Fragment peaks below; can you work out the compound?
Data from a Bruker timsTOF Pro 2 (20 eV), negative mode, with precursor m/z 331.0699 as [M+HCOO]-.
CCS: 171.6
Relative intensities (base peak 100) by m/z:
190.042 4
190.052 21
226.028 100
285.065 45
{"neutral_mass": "286.0720", "precursor_ion": "C13H16ClN2O6-", "fragments": "285.065 C12H14ClN2O4-, 226.028 C10H9ClNO3-, 190.052 C10H8NO3-", "neutral_losses": "CH2O2 (formic acid from the adduct) to 285.065", "formula": "C12H15ClN2O4", "rdbe": "6", "groups": "amide, alcohol, piperidine, furan, aryl chloride", "smiles": "O=C(c1ccc(Cl)o1)N1CCCC(O)(CC(N)=O)C1", "name": "2-[1-(5-chlorofuran-2-carbonyl)-3-hydroxypiperidin-3-yl]acetamide"}
